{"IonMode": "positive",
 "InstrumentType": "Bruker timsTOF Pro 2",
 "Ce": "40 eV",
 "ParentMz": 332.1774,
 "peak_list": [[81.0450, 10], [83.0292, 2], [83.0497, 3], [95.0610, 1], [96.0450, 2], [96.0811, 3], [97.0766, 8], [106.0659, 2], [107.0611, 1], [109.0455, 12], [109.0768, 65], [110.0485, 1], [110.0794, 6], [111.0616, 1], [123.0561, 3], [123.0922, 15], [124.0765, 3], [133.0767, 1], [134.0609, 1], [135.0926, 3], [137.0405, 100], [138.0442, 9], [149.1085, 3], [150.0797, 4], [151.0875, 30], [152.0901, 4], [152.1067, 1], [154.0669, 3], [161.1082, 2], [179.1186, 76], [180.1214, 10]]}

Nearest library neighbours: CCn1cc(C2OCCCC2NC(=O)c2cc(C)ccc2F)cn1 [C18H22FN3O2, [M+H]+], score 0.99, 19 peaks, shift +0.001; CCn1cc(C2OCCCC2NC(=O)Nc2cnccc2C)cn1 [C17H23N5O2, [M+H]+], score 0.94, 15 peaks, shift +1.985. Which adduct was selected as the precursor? [M+H]+. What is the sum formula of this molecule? C18H22FN3O2. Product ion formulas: 137.0405 C8H6FO+; 123.0922 C7H11N2+; 109.0455 C7H6F+; 97.0766 C5H9N2+; 83.0497 C5H7O+; 81.0450 C4H5N2+. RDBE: 9. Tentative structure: CCn1cc(C2OCCCC2NC(=O)c2cccc(C)c2F)cn1.
